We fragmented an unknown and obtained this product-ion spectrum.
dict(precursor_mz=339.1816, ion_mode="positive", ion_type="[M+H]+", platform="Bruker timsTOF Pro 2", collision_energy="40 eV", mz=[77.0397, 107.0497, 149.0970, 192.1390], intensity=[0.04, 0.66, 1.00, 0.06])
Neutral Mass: 338.1743
Precursor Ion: C19H23N4O2+
Diagnostic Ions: 77.0397 = phenyl
Formula: C19H22N4O2
Smiles: c1(CN(C)Cc2nc(-c3ccccn3)no2)cccc(OC(C)C)c1
